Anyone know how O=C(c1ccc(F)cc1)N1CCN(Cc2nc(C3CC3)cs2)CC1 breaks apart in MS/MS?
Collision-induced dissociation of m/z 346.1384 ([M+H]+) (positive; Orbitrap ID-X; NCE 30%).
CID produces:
138.0369|1.00 221.1085|0.94
346.1382|0.18 123.0239|0.14
304.0895|0.11 166.0662|0.06
